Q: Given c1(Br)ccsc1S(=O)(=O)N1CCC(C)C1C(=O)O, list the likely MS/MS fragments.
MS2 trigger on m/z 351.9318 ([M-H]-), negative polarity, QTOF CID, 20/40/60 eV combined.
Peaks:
160.9062 : 1.00 <C4H2BrS->, 78.9180 : 0.45 <Br->, 224.8688 : 0.18 <C4H2BrO2S2->, 351.9320 : 0.02 <C10H11BrNO4S2->
